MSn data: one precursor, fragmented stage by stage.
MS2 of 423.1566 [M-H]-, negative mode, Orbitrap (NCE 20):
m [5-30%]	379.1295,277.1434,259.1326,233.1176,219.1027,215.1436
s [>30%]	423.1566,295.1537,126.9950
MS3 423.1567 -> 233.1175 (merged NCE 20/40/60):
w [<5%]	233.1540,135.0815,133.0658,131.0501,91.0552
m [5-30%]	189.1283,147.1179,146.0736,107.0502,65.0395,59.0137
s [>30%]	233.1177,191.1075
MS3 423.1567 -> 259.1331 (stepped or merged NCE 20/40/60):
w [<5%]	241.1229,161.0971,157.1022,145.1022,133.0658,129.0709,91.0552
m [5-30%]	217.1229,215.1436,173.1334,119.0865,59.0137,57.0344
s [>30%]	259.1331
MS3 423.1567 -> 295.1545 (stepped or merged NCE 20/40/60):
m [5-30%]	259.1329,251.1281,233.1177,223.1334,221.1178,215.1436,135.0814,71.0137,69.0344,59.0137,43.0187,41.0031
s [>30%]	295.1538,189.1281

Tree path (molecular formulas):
C22H28ClO6- -(C8H11ClO3)-> C14H17O3-
C22H28ClO6- -(C6H9ClO3)-> C16H19O3-
C22H28ClO6- -(C6H5ClO)-> C16H23O5-
Formula	C22H29ClO6
Name	cloprostenol
Smiles	O=C(O)CCCC=CCC1C(O)CC(O)C1C=CC(O)COc1cccc(Cl)c1
